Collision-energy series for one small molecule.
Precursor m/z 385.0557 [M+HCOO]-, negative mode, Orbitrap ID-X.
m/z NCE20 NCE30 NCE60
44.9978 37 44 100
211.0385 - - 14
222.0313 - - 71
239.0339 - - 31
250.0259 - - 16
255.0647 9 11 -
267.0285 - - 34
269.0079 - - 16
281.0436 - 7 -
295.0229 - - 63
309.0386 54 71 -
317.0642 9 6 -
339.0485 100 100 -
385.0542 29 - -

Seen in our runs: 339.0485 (C18H11O7-) tops the low-energy scan, 44.9978 (CHO2-) tops the high-energy scan.
- MolecularFormula: C18H12O7
- Translate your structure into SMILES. COc1c2c(cc3oc4cccc(O)c4c(=O)c13)OC1OC=CC21O
- Which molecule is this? Austocystin I
